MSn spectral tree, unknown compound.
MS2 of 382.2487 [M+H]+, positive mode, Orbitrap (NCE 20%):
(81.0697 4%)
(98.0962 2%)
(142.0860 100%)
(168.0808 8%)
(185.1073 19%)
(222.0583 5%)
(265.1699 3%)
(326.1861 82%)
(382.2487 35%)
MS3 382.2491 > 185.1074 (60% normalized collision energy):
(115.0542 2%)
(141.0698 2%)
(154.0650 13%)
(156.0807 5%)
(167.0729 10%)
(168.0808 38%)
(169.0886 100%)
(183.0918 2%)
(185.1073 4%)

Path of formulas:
C23H32N3O2+ -(C11H19NO2)-> C12H13N2+
{"formula": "C23H31N3O2", "smiles": "CC(C)(C)OC(=O)NC1CCC(NCc2cccc(-c3ccncc3)c2)CC1", "name": "tert-Butyl ((1r,4r)-4-((3-(pyridin-4-yl)benzyl)amino)cyclohexyl)carbamate"}
